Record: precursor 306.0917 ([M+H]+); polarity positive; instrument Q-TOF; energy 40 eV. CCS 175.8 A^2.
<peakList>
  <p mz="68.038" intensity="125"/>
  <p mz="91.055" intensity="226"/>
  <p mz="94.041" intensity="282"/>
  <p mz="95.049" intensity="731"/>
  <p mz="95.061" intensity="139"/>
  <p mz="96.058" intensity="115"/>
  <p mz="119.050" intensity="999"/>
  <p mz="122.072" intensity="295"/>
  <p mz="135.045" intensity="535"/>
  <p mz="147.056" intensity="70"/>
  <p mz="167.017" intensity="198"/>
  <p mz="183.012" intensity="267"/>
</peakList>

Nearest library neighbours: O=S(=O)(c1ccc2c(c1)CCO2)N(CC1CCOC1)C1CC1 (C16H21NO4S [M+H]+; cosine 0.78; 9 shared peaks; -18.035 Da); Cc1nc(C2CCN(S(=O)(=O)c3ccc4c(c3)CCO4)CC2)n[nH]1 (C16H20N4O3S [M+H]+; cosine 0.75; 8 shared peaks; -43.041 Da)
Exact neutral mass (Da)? 305.0834
Candidate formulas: C9H18F3N3OS2 (+0.3 ppm), C11H13F6NO2 (-2.0 ppm), C14H15N3O3S (+3.3 ppm); 54 CHNOPSFCl formulas within 10 ppm
MolecularFormula: C14H15N3O3S
Give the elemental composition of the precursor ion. C14H16N3O3S+
Main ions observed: 122.072 C6H8N3+, 119.050 C8H7O+, 94.041 C4H4N3+
Proposed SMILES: O=S(=O)(Nc1cnn(C2CC2)c1)c1ccc2c(c1)CCO2
Give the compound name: N-(1-cyclopropyl-1H-pyrazol-4-yl)-2,3-dihydro-1-benzofuran-5-sulfonamide
